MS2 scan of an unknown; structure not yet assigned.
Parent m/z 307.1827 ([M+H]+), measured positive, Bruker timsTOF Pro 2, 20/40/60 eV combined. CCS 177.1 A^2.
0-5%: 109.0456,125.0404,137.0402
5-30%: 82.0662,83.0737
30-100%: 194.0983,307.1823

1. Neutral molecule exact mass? 306.1744
2. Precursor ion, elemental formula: C17H24FN2O2+
3. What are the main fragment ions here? 194.0983 C11H13FNO+; 109.0456 C7H6F+; 83.0737 C5H9N+; 82.0662 C5H8N+
4. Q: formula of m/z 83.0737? C5H9N+
5. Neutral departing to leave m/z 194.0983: C6H11NO
6. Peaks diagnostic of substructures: 109.0456 = fluorobenzyl
7. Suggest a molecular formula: C17H23FN2O2
8. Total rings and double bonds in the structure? 7
9. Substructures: amide, tertiary amine, benzene ring, piperidine, pyrrolidine, aryl fluoride
10. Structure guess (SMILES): c1ccc(OC2CCN(CC(=O)N3CCCCC3)C2)cc1F
